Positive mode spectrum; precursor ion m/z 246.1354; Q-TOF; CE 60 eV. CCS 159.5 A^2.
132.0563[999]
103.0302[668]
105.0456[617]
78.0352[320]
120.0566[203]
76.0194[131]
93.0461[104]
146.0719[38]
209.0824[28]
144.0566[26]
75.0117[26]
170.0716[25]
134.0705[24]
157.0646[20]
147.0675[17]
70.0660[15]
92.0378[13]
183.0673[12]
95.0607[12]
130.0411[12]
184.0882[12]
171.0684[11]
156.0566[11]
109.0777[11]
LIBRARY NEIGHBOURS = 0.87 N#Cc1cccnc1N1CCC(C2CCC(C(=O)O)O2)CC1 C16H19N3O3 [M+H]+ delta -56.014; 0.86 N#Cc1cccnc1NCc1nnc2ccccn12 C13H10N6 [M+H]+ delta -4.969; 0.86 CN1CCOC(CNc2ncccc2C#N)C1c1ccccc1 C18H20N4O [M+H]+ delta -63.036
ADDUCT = [M+H]+
NEUTRAL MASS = 245.1277
FORMULA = C12H15N5O
SMILES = NC1(C(=O)NCc2nc3cccnc3[nH]2)CCC1
NAME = 1-amino-N-({3H-imidazo[4,5-b]pyridin-2-yl}methyl)cyclobutane-1-carboxamide
